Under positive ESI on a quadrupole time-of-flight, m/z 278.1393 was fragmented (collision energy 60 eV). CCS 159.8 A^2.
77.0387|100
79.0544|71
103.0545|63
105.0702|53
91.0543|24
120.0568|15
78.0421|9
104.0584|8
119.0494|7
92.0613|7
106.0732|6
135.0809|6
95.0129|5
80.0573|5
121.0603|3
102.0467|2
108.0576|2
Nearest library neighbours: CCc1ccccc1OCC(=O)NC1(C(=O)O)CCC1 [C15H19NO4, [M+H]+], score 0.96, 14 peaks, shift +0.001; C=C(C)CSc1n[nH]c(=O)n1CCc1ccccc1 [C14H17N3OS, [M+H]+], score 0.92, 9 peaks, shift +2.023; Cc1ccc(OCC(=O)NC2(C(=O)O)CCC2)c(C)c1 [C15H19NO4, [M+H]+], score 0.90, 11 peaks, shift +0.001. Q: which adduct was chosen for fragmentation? [M+H]+. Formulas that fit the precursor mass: C15H19NO4 (+2.2 ppm), C13H21F2NOS (+3.0 ppm), C13H24FNS2 (-5.0 ppm), C10H20ClN5O2 (+5.3 ppm), C13H16FN5O (-6.7 ppm); 16 CHNOPSFCl formulas within 10 ppm. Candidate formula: C15H19NO4. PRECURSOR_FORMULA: C15H20NO4+. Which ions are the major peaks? 103.0545 C8H7+; 79.0544 C6H7+; 77.0387 C6H5+. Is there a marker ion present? 91.0543 = benzyl/tropylium; 77.0387 = phenyl. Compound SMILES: COc1ccccc1CCN(C)C(=O)C1(C(=O)O)CC1.
